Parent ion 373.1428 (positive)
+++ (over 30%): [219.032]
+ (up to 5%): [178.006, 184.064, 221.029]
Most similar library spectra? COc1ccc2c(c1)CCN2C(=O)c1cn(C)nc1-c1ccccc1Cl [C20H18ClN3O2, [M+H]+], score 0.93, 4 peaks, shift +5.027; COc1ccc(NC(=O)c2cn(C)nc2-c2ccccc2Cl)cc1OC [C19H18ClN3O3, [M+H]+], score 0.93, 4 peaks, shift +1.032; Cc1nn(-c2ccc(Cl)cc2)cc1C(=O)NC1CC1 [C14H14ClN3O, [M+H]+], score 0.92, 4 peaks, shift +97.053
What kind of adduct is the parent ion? [M+H]+
State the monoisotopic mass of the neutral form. 372.1353
Possible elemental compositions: C12H20F4N6OS (-0.1 ppm), C19H21ClN4O2 (+0.6 ppm), C13H25FN2O7S (-3.0 ppm); 102 CHNOPSFCl formulas within 10 ppm
From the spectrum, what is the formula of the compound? C19H21ClN4O2
DBE: 11
Deduced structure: Cn1cc(C(=O)NC2CCC(=O)NC2C2CC2)c(-c2ccccc2Cl)n1
MS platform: Bruker timsTOF Pro 2
CE: 40 eV
CCS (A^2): 187.6
